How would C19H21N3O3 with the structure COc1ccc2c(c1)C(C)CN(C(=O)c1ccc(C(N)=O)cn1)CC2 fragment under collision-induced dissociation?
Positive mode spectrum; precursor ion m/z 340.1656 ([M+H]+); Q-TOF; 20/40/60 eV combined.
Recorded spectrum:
78.0343, 0.12 | 121.0400, 0.29 | 135.0807, 0.11 | 160.0880, 0.09 | 163.1121, 0.13 | 175.1120, 0.17 | 340.1664, 1.00
CCS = 178.7
